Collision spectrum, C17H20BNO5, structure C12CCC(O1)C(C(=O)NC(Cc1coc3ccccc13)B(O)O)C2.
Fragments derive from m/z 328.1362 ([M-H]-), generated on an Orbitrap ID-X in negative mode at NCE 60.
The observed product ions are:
30-100%: [42.9993 [BO2-]]
5-30%: [136.0572 [C6H7BNO2-]]
0-5%: [159.0620 [C9H8BO2-], 178.0679 [C8H9BNO3-]]
